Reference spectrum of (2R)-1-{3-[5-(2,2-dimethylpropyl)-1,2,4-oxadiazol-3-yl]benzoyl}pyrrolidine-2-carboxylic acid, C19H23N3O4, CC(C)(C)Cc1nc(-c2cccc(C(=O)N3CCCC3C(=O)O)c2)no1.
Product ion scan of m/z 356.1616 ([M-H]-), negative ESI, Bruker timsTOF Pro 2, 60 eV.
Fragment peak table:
116.039 (14) [C7H4N2-] 116.052 (7) [C8H6N-] 139.088 (46) [C7H11N2O-] 158.060 (11) 169.041 (12) [C10H5N2O-] 184.049 (13) 186.068 (16) [C10H8N3O-] 188.093 (14) 212.083 (100)
CCS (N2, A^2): 199.1
